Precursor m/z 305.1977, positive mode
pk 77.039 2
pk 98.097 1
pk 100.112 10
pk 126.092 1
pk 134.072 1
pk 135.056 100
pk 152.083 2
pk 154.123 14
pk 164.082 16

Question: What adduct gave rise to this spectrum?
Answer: [M+H]+
Question: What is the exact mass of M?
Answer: 304.1899
Question: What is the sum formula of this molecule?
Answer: C16H24N4O2
Question: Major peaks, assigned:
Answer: 164.082 C8H10N3O+; 154.123 C9H16NO+; 135.056 C7H7N2O+
Question: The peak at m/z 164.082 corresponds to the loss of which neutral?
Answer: C8H15NO
Question: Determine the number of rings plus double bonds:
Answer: 7
Question: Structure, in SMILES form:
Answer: CC1CCCCN1C(=O)CCNC(=O)c1cc(C2CC2)[nH]n1
Question: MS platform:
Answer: Bruker timsTOF Pro 2
Question: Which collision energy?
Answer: 40 eV
Question: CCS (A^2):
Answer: 180.2
